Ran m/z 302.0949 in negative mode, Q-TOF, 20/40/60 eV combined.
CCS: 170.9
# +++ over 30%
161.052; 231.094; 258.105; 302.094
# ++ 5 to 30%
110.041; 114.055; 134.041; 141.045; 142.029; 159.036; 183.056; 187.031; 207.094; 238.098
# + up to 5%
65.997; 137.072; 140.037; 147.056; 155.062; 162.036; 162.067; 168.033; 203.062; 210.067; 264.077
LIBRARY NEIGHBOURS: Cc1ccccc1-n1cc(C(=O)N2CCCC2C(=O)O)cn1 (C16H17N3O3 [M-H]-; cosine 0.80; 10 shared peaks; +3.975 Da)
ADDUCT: [M-H]-
NEUTRAL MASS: 303.1019
CANDIDATE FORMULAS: C15H14FN3O3 (+0.8 ppm), C11H13N9S (+2.4 ppm), C10H17N5O4S (+6.8 ppm); 47 CHNOPSFCl formulas within 10 ppm
FORMULA: C15H14FN3O3
FRAGMENTS: 258.105 C14H13FN3O-, 231.094 C13H12FN2O-, 161.052 C9H6FN2-
SMILES: O=C(O)C1CCCN1C(=O)c1cnn(-c2ccccc2F)c1
